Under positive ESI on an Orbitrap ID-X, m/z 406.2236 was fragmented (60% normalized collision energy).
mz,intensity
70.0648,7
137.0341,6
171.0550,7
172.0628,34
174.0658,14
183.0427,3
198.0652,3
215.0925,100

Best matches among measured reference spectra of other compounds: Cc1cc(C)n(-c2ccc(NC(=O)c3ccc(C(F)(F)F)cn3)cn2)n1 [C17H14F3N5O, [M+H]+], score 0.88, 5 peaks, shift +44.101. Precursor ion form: [M+H]+. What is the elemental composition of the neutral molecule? C23H27N5O2. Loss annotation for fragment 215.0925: C12H17NO. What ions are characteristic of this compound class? 70.0648 = pyrrolinium (proline/pyrrolidine immonium). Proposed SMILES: COc1cccc(CC2CCCN2C(=O)Nc2ccc(-n3nc(C)cc3C)nc2)c1.
